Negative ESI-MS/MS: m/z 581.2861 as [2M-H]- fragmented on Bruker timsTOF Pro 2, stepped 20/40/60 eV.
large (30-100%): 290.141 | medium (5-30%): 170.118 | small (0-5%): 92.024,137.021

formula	C16H21NO4
fragments	290.141 C16H20NO4-; 170.118 C9H16NO2-
smiles	CC1CCCCC1NC(=O)COC(=O)c1ccc(O)cc1
